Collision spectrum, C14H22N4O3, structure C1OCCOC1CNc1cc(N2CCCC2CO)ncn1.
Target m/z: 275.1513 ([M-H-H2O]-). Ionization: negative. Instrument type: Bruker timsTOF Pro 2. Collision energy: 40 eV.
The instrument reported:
mz,intensity
118.042,12
121.077,70
146.072,100
164.083,4
190.099,10
231.125,6
242.117,28
257.140,18
